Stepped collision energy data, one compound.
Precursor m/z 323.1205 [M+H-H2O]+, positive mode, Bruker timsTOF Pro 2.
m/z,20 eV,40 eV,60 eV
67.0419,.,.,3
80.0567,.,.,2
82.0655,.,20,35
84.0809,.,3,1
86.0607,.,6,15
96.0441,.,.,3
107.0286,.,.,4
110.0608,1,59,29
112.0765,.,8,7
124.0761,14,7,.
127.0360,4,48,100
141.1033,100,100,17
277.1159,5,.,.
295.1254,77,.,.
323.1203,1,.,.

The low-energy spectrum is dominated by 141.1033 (C7H13N2O+), the high-energy spectrum by 127.0360 (C7H5F2+).
fragments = 295.1254 C15H17F2N2O2+; 141.1033 C7H13N2O+; 127.0360 C7H5F2+; 124.0761 C7H10NO+; 86.0607 C4H8NO+; 82.0655 C5H8N+
formula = C16H18F2N2O4
smiles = CNC(=O)C1CCC(C(=O)O)N(C(=O)Cc2cccc(F)c2F)C1
